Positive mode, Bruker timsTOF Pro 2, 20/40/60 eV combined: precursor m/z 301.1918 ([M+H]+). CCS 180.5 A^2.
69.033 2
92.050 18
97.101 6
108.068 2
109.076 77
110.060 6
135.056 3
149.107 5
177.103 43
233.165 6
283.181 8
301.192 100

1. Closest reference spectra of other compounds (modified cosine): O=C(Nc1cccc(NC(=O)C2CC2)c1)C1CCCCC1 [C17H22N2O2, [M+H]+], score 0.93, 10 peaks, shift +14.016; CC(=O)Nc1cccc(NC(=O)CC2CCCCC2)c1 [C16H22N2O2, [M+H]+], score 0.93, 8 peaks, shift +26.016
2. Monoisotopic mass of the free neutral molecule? 300.1838
3. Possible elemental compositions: C18H24N2O2 (+2.5 ppm), C16H29O3P (-3.0 ppm), C8H22F2N8O2 (+3.8 ppm), C13H24F4N2O (+6.8 ppm); 17 CHNOPSFCl formulas within 10 ppm
4. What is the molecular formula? C18H24N2O2
5. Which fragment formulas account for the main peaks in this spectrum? 283.181 C18H23N2O+; 233.165 C14H21N2O+; 177.103 C10H13N2O+; 149.107 C9H13N2+; 110.060 C6H8NO+; 109.076 C6H9N2+; 97.101 C7H13+; 92.050 C6H6N+
6. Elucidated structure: N(C(=O)CC1CCCCC1)c1cccc(NC(=O)C2CC2)c1
